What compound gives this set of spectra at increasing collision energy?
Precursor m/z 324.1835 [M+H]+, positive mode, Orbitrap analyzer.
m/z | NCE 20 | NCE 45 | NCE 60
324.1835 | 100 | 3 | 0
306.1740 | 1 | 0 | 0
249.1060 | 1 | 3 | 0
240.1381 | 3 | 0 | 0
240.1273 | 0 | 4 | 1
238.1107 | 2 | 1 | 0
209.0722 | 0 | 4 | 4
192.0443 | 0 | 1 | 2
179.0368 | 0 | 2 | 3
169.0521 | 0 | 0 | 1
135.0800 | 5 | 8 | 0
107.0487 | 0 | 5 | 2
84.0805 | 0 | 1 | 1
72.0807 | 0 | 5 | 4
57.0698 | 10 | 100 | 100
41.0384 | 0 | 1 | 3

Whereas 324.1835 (C17H27ClN3O+) is the most intense fragment under gentle conditions, 57.0698 (C4H9+) prevails under harsh ones.
What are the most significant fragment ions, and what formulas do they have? 57.0698 C4H9+. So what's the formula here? C17H26ClN3O. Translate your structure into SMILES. CCN1CCN(c2c(Cl)cccc2NC(=O)C(C)(C)C)CC1.
